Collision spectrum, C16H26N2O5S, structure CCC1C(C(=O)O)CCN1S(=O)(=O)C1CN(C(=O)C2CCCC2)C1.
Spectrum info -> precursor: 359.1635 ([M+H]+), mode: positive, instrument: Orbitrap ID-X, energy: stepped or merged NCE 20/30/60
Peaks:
69.0696 1.00
263.1057 0.41
182.1175 0.35
156.1017 0.32
359.1626 0.25
170.1175 0.22
144.1017 0.18
97.0647 0.18
199.1439 0.14
56.0493 0.14
126.0909 0.12
152.1068 0.08
